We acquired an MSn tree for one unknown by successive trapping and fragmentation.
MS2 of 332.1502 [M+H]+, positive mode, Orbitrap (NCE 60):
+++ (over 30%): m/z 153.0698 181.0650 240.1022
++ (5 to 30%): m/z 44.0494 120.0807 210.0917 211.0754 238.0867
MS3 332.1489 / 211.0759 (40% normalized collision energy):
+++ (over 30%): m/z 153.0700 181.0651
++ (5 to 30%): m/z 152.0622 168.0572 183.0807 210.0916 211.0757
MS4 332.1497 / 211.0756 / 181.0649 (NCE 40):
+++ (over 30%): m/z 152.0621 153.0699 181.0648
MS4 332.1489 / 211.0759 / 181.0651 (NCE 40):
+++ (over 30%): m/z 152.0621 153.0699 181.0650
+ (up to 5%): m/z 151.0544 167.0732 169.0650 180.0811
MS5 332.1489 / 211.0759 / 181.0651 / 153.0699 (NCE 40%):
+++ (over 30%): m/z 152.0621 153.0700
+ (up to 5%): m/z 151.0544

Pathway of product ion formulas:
C18H22NO5+, minus C4H11NO3 gives C14H11O2+, minus CH2O gives C13H9O+, minus CO gives C12H9+
1. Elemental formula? C18H21NO5
2. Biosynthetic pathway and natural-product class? Alkaloids > Tyrosine alkaloids > Amarylidaceae alkaloids
3. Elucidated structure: COC1C=CC23c4cc5c(cc4COC2(O)CN(C)C3C1)OCO5
4. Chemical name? Tazettine
5. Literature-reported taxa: Lycoris radiata, Hippeastrum puniceum, Narcissus tazetta, among others
